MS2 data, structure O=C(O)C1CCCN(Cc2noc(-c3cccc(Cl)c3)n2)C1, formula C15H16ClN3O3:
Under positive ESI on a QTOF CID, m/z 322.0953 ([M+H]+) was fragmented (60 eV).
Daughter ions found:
71.050 [13] C4H7O+
74.060 [5] C3H8NO+
75.023 [4] C6H3+
80.050 [4] C5H6N+
81.033 [9] C5H5O+
81.058 [4] C5H7N+
82.065 [5] C5H8N+
84.081 [22] C5H10N+
94.065 [5] C6H8N+
96.081 [20] C6H10N+
99.044 [95] C5H7O2+
111.000 [25] C6H4Cl+
114.091 [12] C6H12NO+
124.077 [3] C7H10NO+
138.995 [13]
142.086 [100] C7H12NO2+
Collision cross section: 177.8
